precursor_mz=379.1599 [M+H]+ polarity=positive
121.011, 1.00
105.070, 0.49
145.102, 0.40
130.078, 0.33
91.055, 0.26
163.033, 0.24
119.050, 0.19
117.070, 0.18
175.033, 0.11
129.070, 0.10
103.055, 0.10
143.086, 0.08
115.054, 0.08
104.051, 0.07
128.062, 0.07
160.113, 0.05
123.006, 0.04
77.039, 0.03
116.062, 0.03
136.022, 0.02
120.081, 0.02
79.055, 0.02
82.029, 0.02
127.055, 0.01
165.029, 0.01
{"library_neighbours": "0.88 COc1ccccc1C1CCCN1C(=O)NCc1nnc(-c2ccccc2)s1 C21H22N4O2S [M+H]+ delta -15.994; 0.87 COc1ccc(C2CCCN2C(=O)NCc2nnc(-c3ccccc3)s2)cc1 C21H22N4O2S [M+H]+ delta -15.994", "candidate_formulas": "C19H27N2O2PS (-1.2 ppm), C21H22N4OS (+3.2 ppm), C13H18N10O4 (+3.6 ppm), C12H22N6O8 (+7.2 ppm), C10H24F2N6O5S (+7.7 ppm); 103 CHNOPSFCl formulas within 10 ppm", "formula": "C21H22N4OS", "fragments": "163.033 C8H7N2S+, 145.102 C11H13+, 130.078 C10H10+, 105.070 C8H9+, 91.055 C7H7+", "diagnostic_ions": "91.055 = benzyl/tropylium", "groups": "urea, benzene ring, pyrrolidine", "smiles": "Cc1cccc(C2CCCN2C(=O)NCc2nnc(-c3ccccc3)s2)c1", "instrument": "Bruker timsTOF Pro 2", "collision_energy": "60 eV", "ccs": "195.2"}
